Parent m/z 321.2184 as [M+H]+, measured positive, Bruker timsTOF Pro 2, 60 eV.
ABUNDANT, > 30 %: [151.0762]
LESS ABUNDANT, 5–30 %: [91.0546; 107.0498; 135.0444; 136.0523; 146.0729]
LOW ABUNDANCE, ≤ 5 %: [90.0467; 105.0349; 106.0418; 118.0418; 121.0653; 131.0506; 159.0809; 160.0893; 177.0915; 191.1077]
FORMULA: C18H28N2O3
FRAGMENTS: 160.0893 C11H12O+; 151.0762 C9H11O2+; 146.0729 C10H10O+; 136.0523 C8H8O2+; 135.0444 C8H7O2+; 107.0498 C7H7O+; 106.0418 C7H6O+; 91.0546 C7H7+
DIAGNOSTIC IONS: 121.0653 = methoxybenzyl, 107.0498 = hydroxybenzyl, 91.0546 = benzyl/tropylium
GROUPS: amide; methoxy; primary amine; benzene ring; piperidine
SMILES: COc1ccc(CCC2CCCCN2C(=O)C(C)N)cc1OC
